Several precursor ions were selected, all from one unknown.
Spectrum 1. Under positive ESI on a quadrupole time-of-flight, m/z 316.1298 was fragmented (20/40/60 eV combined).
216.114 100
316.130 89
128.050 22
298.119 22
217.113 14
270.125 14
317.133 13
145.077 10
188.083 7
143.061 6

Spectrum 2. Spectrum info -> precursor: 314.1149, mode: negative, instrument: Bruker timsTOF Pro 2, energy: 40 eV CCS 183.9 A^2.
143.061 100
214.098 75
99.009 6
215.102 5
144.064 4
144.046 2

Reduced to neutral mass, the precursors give 315.1225 from 316.1298 as [M+H]+, 315.1222 from 314.1149 as [M-H]-.
- Formula: C16H17N3O4
- Product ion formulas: from the [M-H]- precursor, 214.098 C12H12N3O-, 143.061 C9H7N2-, 99.009 C4H3O3-
- What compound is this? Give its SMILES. CCNC(=O)c1cc(NC(=O)CCC(=O)O)nc2ccccc12
